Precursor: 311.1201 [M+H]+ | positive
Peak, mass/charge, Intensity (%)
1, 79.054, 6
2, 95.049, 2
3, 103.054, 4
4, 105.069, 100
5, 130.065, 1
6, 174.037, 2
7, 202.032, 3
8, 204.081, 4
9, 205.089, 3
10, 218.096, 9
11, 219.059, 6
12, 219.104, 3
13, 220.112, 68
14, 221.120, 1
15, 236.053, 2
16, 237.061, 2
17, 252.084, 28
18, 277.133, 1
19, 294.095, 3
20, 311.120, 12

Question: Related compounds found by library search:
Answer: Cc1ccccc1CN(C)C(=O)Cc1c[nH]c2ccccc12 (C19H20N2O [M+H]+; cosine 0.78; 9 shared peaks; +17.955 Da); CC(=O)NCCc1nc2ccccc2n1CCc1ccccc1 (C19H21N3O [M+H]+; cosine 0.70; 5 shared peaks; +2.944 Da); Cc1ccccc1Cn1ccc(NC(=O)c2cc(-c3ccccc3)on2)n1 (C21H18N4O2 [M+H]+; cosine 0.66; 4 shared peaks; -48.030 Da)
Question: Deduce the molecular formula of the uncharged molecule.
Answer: C18H18N2OS
Question: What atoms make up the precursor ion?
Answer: C18H19N2OS+
Question: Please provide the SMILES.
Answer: Cc1ccccc1Cn1cc(SCC(N)=O)c2ccccc21
Question: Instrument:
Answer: Orbitrap ID-X
Question: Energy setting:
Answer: NCE 15/20/30/60 merged
